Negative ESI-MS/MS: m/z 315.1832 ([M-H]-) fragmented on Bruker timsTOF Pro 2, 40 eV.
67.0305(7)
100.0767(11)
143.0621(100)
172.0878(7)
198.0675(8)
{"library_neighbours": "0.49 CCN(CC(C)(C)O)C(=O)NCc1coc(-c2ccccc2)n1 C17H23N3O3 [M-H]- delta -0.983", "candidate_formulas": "C12H27F3N4S (-1.2 ppm), C17H24N4O2 (+1.7 ppm), C12H25ClN8 (+4.4 ppm); 18 CHNOPSFCl formulas within 10 ppm", "formula": "C17H24N4O2", "smiles": "CCN(CC(C)(C)O)C(=O)NCc1cccc(-n2ccnc2)c1"}
